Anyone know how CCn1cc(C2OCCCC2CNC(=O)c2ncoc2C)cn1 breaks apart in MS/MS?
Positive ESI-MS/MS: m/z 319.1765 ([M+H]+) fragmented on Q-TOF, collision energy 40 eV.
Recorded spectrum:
81.0454 <89> C4H5N2+
94.0653 <90> C6H8N+
107.0605 <105> C6H7N2+
109.0765 <424> C6H9N2+
110.0241 <565> C5H4NO2+
121.0768 <170> C7H9N2+
135.0921 <110> C8H11N2+
147.0923 <130> C9H11N2+
149.1077 <912> C9H13N2+
175.1235 <120> C11H15N2+
181.1344 <1000> C10H17N2O+
193.1344 <331> C11H17N2O+
CCS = 258.7
